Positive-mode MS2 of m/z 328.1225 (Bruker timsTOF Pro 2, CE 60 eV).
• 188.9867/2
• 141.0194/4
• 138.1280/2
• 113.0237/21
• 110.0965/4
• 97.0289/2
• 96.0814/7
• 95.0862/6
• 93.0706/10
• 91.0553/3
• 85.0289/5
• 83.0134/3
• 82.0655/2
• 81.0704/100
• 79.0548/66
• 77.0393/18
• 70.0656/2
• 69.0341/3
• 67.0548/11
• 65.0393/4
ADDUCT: [M+H]+
CANDIDATE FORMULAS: C11H20F2N3O4P (-2.2 ppm), C10H20Cl2FN7 (+3.4 ppm), C15H21NO5S (+3.6 ppm); 46 CHNOPSFCl formulas within 10 ppm
FORMULA: C15H21NO5S
FRAGMENTS: 113.0237 C5H5O3+, 81.0704 C6H9+, 79.0548 C6H7+
GROUPS: ester; methoxy; sulfonamide; piperidine; furan
SMILES: COC(=O)c1coc(S(=O)(=O)N2CCCC3(CCCC3)C2)c1
